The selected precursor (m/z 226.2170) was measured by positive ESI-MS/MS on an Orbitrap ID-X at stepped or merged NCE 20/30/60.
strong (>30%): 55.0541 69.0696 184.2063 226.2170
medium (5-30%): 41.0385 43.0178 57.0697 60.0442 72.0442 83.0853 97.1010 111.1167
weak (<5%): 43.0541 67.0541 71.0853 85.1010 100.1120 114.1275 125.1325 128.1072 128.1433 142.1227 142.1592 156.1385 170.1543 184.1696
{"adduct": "[M+H-H2O]+", "neutral_mass": "243.2198", "formula": "C14H29NO2", "neutral_losses": "C2H2O (ketene) to 184.2063", "diagnostic_ions": "57.0697 = butyl cation", "class": "Organooxygen compounds / Alcohols and polyols", "smiles": "CC(=O)NCCCCCCCCCC(C)(C)O"}
